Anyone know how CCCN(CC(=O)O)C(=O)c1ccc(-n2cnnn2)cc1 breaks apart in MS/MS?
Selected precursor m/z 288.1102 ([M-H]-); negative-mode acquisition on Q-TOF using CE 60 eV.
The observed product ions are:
116.0383 999
117.0463 325
130.0519 212
142.0399 137
170.0311 83
170.0350 635
172.0513 138
184.0517 308
Collision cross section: 171.8
